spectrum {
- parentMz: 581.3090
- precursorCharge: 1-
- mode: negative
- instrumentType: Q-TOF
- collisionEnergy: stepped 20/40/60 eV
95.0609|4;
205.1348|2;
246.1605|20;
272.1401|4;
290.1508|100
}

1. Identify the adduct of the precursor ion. [2M-H]-
2. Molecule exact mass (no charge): 291.1583
3. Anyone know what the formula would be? C15H21N3O3
4. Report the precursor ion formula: C30H41N6O6-
5. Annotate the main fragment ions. 290.1508 C15H20N3O3-; 272.1401 C15H18N3O2-; 246.1605 C14H20N3O-
6. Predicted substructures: carboxylic acid, amide, pyrrolidine, pyrazole
7. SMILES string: Cc1nn(C)cc1C(=O)N1C(C(=O)O)CC2CCCCC21
